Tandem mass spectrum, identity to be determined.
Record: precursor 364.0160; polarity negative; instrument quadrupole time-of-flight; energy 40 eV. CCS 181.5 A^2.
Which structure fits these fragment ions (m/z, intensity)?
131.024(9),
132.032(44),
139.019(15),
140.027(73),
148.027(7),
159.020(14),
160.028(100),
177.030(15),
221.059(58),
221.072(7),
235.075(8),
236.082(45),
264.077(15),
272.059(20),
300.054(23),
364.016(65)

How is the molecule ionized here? [M-H]-. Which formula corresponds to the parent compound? C15H12ClN3O4S. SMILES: Cc1ccc(NS(=O)(=O)c2ccc3[nH]c(=O)c(=O)[nH]c3c2)cc1Cl.
